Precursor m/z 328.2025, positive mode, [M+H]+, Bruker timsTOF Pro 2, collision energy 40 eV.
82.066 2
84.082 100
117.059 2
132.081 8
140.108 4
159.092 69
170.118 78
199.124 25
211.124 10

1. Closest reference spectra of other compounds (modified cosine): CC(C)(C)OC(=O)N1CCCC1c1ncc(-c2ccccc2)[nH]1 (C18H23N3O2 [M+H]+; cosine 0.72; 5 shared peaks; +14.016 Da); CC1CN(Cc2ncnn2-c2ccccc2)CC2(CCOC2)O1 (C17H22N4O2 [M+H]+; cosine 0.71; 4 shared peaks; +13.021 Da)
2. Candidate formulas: C13H31Cl2N5 (-1.3 ppm), C19H25N3O2 (+1.7 ppm), C16H29ClF3N (+3.5 ppm), C13H27F2N3O4 (-5.3 ppm), C12H22FN9O (+6.4 ppm); 27 CHNOPSFCl formulas within 10 ppm
3. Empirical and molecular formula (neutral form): C19H25N3O2
4. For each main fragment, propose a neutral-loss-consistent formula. 211.124 C14H15N2+, 199.124 C13H15N2+, 170.118 C9H16NO2+, 159.092 C10H11N2+, 84.082 C5H10N+
5. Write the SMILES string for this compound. Cc1[nH]c(C2CCCN2CC2(CO)COC2)nc1-c1ccccc1
